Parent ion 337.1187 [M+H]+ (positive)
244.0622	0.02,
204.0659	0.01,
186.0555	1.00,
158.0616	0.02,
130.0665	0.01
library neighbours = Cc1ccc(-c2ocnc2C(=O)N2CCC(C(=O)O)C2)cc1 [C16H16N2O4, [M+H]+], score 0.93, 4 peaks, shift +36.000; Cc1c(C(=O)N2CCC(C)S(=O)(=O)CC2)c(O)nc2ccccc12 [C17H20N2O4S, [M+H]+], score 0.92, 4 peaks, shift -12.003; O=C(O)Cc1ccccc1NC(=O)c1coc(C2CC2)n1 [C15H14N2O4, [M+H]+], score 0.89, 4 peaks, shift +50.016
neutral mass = 336.1110
formula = C19H16N2O4
smiles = C(=O)(OCC(=O)Nc1ccccc1)c1nc(C)oc1-c1ccccc1
name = (phenylcarbamoyl)methyl 2-methyl-5-phenyl-1,3-oxazole-4-carboxylate
instrument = Bruker timsTOF Pro 2
collision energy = 20 eV
ccs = 181.3
